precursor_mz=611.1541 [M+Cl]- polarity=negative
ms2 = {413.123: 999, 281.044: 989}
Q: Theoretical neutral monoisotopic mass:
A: 576.1843
Q: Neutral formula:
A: C28H32O13
Q: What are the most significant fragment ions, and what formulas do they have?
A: 413.123 C22H21O8-
Q: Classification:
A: Lignan glycosides
Q: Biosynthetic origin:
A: Shikimates and Phenylpropanoids; Lignans; Arylnaphthalene and aryltetralin lignans
Q: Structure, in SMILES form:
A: COc1cc(C2c3cc4c(c(OC5OC(CO)C(O)C(O)C5O)c3CC3COC(=O)C32)OCO4)cc(OC)c1OC
Q: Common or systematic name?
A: (-)-beta-Peltatin-5-o-beta-D-glucopyranoside
Q: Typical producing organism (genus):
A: Podophyllum
Q: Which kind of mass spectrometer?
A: Orbitrap ID-X
Q: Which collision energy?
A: NCE 20%
